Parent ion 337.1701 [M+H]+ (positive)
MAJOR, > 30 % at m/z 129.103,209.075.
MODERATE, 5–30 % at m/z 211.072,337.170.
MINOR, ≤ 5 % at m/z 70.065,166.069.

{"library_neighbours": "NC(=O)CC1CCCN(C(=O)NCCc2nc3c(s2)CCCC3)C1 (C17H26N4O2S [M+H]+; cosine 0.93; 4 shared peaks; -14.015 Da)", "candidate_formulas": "C16H24N4O2S (+2.5 ppm), C14H29N2O3PS (-2.5 ppm), C13H22F2N4O4 (+5.7 ppm); 43 CHNOPSFCl formulas within 10 ppm", "formula": "C16H24N4O2S", "rdbe": "7", "smiles": "C(C)(=O)NC1CCN(C(=O)NCCc2nc3c(s2)CCCC3)C1", "instrument": "Bruker timsTOF Pro 2", "collision_energy": "20 eV", "ccs": "178.7"}
